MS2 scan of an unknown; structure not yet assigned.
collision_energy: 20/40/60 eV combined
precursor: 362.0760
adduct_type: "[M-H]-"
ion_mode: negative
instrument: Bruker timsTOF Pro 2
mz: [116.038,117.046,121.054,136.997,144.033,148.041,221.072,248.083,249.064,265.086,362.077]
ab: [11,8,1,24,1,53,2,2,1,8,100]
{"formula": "C17H12F3N3O3", "smiles": "Cc1ccc(O)c(NC(=O)c2ccc(-c3noc(C(F)(F)F)n3)cc2)c1"}
